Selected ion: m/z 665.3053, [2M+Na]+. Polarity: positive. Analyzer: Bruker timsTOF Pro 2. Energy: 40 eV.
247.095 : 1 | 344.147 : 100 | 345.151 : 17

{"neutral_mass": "321.1576", "formula": "C17H23NO5", "fragments": "344.147 C17H23NNaO5+", "rdbe": "7", "smiles": "CCOc1ccccc1OCCCC(=O)N1CCCC1C(=O)O"}
